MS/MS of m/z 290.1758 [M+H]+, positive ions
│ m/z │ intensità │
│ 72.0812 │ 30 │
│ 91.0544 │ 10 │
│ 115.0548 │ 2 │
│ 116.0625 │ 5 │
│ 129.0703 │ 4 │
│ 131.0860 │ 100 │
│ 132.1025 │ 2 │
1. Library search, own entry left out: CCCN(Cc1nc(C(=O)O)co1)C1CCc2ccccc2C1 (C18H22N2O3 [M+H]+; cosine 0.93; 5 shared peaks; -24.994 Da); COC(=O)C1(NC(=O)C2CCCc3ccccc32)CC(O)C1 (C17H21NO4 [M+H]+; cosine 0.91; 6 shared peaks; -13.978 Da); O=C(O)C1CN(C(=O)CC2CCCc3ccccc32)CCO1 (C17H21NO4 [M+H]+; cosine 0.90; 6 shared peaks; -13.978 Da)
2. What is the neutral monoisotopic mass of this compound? 289.1678
3. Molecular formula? C17H23NO3
4. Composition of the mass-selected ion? C17H24NO3+
5. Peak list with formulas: 131.0860 C10H11+; 129.0703 C10H9+; 116.0625 C9H8+; 91.0544 C7H7+; 72.0812 C4H10N+
6. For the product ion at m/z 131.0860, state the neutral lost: C7H13NO3
7. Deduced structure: COC(=O)C(NC(=O)Cc1ccc2c(c1)CCC2)C(C)C
8. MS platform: Bruker timsTOF Pro 2
9. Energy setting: 40 eV
10. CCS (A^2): 168.3
